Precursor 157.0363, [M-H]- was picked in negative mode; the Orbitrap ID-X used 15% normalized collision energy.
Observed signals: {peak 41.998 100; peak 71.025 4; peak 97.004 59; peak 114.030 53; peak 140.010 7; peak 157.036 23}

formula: C4H6N4O3
class: Imidazoles
np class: Alkaloids; Pseudoalkaloids; Purine alkaloids
smiles: N1C(=O)NC(NC(N)=O)C1=O
name: allantoin
reported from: Aristolochia mollissima, Aristolochia kaempferi and 34 more
